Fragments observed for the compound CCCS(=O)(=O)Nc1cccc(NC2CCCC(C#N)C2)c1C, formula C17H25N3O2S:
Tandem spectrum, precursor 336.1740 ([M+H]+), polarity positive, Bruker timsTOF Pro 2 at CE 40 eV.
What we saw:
S [over 30%]	121.076 [C7H9N2+]; 122.084 [C7H10N2+]
M [5 to 30%]	81.071 [C6H9+]; 94.066 [C6H8N+]; 229.101 [C10H17N2O2S+]
W [up to 5%]	79.055 [C6H7+]; 105.058 [C7H7N+]; 106.065 [C7H8N+]; 108.076; 228.150 [C14H18N3+]
CCS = 186.1
